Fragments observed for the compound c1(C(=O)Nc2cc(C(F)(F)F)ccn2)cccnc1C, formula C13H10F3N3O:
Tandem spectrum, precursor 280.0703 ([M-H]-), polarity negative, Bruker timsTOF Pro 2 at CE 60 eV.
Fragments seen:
68.996 216 CF3-
74.004 178 C5N-
89.016 37
92.051 56 C6H6N-
92.996 305
94.010 41
111.999 71
114.014 187
134.022 942
141.026 88 C6H3F2N2-
161.032 999 C6H4F3N2-
162.017 181
177.047 40
187.010 36
193.044 29
